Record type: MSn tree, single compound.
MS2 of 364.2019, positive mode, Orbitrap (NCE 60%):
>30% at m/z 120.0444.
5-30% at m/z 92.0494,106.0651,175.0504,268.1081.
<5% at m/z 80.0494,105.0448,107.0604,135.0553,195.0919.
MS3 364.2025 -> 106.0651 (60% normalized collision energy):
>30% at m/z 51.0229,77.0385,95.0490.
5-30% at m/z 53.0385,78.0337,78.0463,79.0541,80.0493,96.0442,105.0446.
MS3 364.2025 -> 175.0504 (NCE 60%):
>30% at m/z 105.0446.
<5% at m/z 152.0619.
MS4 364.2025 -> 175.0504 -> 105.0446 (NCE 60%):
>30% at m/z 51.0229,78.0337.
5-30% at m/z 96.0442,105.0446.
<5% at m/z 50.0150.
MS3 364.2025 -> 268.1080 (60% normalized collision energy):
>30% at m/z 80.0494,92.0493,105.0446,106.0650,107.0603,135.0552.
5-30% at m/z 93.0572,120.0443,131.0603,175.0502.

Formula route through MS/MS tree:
C22H26N3O2+ -(C15H18N2O2)-> C7H8N+
C22H26N3O2+ -(C13H19N)-> C9H7N2O2+ -(C3H2O2)-> C6H5N2+
C22H26N3O2+ -(C7H12)-> C15H14N3O2+
What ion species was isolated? [M+H]+. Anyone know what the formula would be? C22H25N3O2. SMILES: O=C1C(c2cccnc2)N(CC2CCCCC2)C(=O)CN1c1ccccc1. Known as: 4-(CYCLOHEXYLMETHYL)-1-PHENYL-3-(PYRIDIN-3-YL)PIPERAZINE-2,5-DIONE.
